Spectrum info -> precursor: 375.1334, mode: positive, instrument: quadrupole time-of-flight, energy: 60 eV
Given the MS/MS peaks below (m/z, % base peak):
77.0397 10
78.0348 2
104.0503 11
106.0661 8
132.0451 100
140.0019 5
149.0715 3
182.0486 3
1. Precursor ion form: [M+H]+
2. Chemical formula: C17H19ClN6O2
3. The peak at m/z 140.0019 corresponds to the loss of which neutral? C12H17N3O2
4. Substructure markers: 77.0397 = phenyl
5. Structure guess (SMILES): NC(=O)Nc1cccc(CNC(=O)c2nc(N3CCCC3)ncc2Cl)c1
